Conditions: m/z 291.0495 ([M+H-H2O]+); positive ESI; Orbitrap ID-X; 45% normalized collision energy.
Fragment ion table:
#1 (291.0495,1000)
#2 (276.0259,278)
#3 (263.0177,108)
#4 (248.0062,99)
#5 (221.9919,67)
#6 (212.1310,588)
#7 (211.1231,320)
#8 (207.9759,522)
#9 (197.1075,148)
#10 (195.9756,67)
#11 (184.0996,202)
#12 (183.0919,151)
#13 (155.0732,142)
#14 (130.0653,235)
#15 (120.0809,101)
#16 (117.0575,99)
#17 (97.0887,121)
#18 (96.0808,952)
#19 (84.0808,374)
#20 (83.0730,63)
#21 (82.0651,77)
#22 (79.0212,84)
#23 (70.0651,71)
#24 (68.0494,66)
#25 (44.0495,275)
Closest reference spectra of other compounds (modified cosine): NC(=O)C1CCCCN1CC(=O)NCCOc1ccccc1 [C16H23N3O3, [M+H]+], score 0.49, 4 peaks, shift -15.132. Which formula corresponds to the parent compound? C14H17BrN2O. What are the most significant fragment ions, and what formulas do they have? 212.1310 C14H16N2+, 211.1231 C14H15N2+, 207.9759 C9H7BrN+, 96.0808 C6H10N+, 84.0808 C5H10N+. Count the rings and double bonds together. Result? 7. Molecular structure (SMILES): CN1CCCC1C(O)c1c[nH]c2ccc(Br)cc12.
